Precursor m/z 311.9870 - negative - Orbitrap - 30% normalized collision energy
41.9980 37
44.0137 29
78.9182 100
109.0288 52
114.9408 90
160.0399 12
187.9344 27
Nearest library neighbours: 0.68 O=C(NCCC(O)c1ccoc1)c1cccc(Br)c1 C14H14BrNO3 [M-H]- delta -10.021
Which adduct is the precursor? [M-H]-
What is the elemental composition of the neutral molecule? C12H12BrNO4
Give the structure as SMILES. O=C(NCCC(O)c1ccco1)c1ccc(Br)o1
